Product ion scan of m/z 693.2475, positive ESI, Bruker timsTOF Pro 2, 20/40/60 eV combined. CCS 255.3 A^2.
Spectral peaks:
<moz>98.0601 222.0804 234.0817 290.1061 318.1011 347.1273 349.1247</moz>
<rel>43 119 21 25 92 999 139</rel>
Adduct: [2M+H]+
Fragments: 347.1273 C17H20ClN4O2+; 318.1011 C16H17ClN3O2+; 98.0601 C5H8NO+
Formula: C17H19ClN4O2
Smiles: N#Cc1ccc(N2CCN(C(=O)C3CCC(=O)NC3)CC2)c(Cl)c1
